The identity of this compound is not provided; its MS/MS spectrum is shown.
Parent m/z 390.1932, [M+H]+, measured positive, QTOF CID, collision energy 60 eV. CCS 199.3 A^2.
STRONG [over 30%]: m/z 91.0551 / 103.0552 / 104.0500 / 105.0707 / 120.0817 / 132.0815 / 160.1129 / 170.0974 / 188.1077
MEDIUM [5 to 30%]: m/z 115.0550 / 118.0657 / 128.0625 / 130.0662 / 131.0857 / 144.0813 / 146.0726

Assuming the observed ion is [M+H]+, M is 390.1932 - 1.0073 = 389.1859 Da.
Accurate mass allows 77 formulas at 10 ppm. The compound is C22H23N5O2 (+1.9 ppm, 14 rings plus double bonds).
Breaking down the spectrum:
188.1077 C12H14NO+, loss of C10H10N4O
170.0974 C12H12N+, loss of C10H12N4O2
160.1129 C11H14N+, loss of C11H10N4O2
132.0815 C9H10N+, loss of C13H14N4O2
120.0817 C8H10N+, loss of C14H14N4O2
104.0500 C7H6N+, loss of C15H18N4O2
91.0551 C7H7+, loss of C15H17N5O2; benzyl/tropylium
Possible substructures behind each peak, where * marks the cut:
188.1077 *C(CN1CCCC1=O)c1ccccc1
120.0817 *CC(N*)c1ccccc1
104.0500 *NC(*)c1ccccc1
91.0551 *C(*)c1ccccc1
Compound: N-[2-(2-oxopyrrolidin-1-yl)-1-phenylethyl]-2-(3-phenyl-1H-1,2,4-triazol-1-yl)acetamide. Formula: C22H23N5O2. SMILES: O=C(Cn1cnc(-c2ccccc2)n1)NC(CN1CCCC1=O)c1ccccc1.
